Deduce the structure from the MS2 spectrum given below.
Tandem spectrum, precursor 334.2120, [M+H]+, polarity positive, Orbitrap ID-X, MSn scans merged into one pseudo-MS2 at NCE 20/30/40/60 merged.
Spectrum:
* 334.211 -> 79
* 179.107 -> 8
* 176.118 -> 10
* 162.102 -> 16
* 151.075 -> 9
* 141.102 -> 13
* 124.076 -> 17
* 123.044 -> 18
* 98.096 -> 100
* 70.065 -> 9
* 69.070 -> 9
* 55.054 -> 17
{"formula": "C18H27N3O3", "smiles": "c1(OCC)ccc(C=NNC(=O)CN2CCCCC2)cc1OCC"}
